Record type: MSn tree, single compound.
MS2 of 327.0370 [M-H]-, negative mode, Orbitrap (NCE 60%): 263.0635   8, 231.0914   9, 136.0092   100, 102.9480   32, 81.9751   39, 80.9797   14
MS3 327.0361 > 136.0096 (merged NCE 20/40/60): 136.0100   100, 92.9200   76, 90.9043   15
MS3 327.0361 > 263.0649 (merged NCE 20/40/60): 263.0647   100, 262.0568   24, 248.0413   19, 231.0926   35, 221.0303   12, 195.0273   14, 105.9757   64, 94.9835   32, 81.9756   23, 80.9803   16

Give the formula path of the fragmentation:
C17H12ClN2OS- -(C11H8ClO)-> C6H4N2S-
C17H12ClN2OS- -(CHClO)-> C16H11N2S-
{"formula": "C17H13ClN2OS", "name": "N'-[1-(5-chloro-2-thienyl)ethylidene]-1-naphthohydrazide", "smiles": "CC(=NNC(=O)c1cccc2ccccc12)c1ccc(Cl)s1"}
